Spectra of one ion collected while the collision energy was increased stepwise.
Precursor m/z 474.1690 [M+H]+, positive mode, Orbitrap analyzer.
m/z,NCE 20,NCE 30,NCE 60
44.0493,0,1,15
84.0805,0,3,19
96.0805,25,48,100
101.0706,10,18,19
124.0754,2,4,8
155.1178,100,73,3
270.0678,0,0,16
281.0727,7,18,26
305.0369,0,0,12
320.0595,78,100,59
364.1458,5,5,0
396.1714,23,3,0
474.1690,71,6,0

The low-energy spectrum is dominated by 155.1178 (C8H15N2O+), the high-energy spectrum by 96.0805 (C6H10N+).
Give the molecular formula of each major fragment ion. 320.0595 C15H12ClFN3O2+, 155.1178 C8H15N2O+, 101.0706 C4H9N2O+, 96.0805 C6H10N+, 84.0805 C5H10N+, 44.0493 C2H6N+. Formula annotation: C23H25ClFN5O3. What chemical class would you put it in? Organic acids and derivatives > Carboxylic acids and derivatives > Amino acids, peptides, and analogues. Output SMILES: CNC(=O)CN1CCC(Oc2cc3c(Nc4cccc(Cl)c4F)ncnc3cc2OC)CC1. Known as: Sapitinib.
